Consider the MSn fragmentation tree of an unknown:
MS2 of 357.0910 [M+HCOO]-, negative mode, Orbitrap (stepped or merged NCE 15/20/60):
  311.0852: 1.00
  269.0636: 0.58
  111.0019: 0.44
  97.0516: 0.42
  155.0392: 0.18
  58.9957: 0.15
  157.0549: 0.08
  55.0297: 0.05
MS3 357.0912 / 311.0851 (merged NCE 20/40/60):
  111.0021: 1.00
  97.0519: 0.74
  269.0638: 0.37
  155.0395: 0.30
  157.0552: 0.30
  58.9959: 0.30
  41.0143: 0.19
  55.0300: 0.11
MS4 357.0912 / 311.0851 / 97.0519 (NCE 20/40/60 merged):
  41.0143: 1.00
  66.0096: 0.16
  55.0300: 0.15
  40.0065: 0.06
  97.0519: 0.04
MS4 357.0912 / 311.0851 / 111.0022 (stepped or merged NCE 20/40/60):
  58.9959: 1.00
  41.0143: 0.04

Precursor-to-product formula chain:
C11H17N8O2S2-, minus CH2O2 gives C10H15N8S2-, minus C7H10N4S2 gives C3H5N4-
C11H17N8O2S2-, minus CH2O2 gives C10H15N8S2-, minus C6H12N6S gives C4H3N2S-
1. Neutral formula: C10H16N8S2
2. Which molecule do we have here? Tiotidine
3. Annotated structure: CN=C(NC#N)NCCSCc1csc(N=C(N)N)n1
